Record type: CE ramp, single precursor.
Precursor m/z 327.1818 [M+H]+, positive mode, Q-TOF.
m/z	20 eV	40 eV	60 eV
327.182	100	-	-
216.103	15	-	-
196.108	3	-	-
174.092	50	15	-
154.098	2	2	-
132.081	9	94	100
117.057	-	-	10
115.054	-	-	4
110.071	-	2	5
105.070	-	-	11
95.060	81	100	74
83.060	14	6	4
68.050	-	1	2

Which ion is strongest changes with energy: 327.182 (C18H23N4O2+) at the low end, 132.081 (C9H10N+) at the high end.
Predicted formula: C18H22N4O2
Any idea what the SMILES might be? CC(=O)N1CCc2ccccc2C1CC(=O)NCc1cncn1C
